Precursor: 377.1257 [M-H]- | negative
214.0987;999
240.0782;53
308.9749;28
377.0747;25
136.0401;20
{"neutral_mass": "378.1328", "formula": "C20H18N4O4", "fragments": "240.0782 C13H10N3O2-; 214.0987 C12H12N3O-", "rdbe": "14", "smiles": "O=C(Nc1ccc2c(c1)OCO2)Nc1ccc2nc3n(c(=O)c2c1)CCCC3", "name": "3-(2H-1,3-BENZODIOXOL-5-YL)-1-{11-OXO-6H,7H,8H,9H,11H-PYRIDO[2,1-B]QUINAZOLIN-2-YL}UREA", "instrument": "Orbitrap ID-X", "collision_energy": "NCE 20"}
